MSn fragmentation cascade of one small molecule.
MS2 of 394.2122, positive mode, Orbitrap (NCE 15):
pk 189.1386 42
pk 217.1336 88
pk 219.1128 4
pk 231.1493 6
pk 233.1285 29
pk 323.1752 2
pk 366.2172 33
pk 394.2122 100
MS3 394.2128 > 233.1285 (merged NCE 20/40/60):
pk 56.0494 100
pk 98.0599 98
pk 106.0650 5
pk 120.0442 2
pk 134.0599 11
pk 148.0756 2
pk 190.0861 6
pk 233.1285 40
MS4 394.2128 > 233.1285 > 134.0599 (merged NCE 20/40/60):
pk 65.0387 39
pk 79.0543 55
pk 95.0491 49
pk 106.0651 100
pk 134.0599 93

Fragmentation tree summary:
C23H28N3O3+ -(C10H11NO)-> C13H17N2O2+ -(C5H9NO)-> C8H8NO+
Adduct: [M+H]+
Formula: C23H27N3O3
Smiles: C1CCNC(=O)C(Cc2ccccc2)N1CCC(=O)N1CCOc2ccccc21
Name: 3-benzyl-4-[3-(3,4-dihydro-2H-1,4-benzoxazin-4-yl)-3-oxopropyl]-1,4-diazepan-2-one
